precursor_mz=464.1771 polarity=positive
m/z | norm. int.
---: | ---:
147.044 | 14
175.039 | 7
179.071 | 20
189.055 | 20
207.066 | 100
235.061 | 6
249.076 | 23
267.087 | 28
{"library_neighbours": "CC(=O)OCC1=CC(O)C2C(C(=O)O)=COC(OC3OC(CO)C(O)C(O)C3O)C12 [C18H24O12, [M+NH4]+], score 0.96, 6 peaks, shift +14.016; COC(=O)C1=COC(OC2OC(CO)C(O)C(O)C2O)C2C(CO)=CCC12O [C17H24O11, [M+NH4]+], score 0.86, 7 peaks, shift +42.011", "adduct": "[M+NH4]+", "formula": "C19H26O12", "fragments": "267.087 C13H15O6+, 249.076 C13H13O5+, 207.066 C11H11O4+", "class": "Terpene glycosides", "np_class": "Terpenoids > Monoterpenoids > Iridoids monoterpenoids", "smiles": "C1(O)C(OC2OC=C(C(=O)OC)C3C(O)C=C(COC(C)=O)C23)OC(CO)C(O)C1O", "name": "Daphylloside", "reported_from": "Galium mollugo, Oldenlandia herbacea, Galium macedonicum and others", "instrument": "Orbitrap ID-X", "collision_energy": "NCE 20%"}
